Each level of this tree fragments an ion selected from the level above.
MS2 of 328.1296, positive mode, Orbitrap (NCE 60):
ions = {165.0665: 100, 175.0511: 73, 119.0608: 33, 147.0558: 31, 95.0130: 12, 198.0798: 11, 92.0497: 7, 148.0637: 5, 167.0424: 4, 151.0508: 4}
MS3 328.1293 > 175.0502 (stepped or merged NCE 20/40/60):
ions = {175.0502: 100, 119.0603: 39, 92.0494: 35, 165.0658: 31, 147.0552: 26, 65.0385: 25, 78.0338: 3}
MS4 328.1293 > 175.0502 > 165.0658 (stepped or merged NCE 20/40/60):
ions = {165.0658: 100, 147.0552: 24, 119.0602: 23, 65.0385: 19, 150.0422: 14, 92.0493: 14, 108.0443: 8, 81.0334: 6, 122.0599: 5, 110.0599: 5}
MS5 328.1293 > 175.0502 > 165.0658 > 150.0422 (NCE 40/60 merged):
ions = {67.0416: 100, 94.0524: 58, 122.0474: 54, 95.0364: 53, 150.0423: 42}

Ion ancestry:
C17H18N3O4+ -(C8H11NO2)-> C9H7N2O2+
Precursor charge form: [M+H]+
Empirical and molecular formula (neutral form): C17H17N3O4
Best-matching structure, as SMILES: Cn1c(=O)[nH]c2ccc(C(=O)N3CCOC(c4ccco4)C3)cc21
